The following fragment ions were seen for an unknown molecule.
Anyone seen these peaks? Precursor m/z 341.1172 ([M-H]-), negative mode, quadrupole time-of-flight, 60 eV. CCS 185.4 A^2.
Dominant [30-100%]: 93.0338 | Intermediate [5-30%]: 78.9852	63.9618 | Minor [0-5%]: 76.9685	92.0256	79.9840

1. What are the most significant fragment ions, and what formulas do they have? 93.0338 C6H5O-, 78.9852 CH3O2S-, 76.9685 CHO2S-, 63.9618 O2S-
2. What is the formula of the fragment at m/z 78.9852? CH3O2S-
3. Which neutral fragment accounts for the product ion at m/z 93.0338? C9H16N2O4S
4. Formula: C15H22N2O5S
5. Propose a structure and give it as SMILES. CS(=O)(=O)N1CCCN(CCOc2cccc(C(=O)O)c2)CC1
